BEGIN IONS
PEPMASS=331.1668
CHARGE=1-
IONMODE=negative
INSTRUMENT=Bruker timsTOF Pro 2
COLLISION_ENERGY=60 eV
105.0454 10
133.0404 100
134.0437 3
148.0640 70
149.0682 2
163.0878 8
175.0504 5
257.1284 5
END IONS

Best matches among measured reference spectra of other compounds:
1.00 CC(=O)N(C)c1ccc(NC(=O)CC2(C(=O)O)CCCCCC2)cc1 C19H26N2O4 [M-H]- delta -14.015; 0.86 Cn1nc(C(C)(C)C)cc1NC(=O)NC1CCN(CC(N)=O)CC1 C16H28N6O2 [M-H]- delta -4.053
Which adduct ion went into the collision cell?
[M-H]-
Possible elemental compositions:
C18H24N2O4 (+1.4 ppm), C14H28F3O3P (+3.8 ppm), C11H21FN8O3 (+6.1 ppm), C18H24F4O (-6.8 ppm); 34 CHNOPSFCl formulas within 10 ppm
Which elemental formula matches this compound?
C18H24N2O4
Annotated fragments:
257.1284 C15H17N2O2-; 175.0504 C9H7N2O2-; 163.0878 C9H11N2O-; 148.0640 C8H8N2O-
Output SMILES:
CC(=O)N(C)c1ccc(NC(=O)CC2(C(=O)O)CCCCC2)cc1
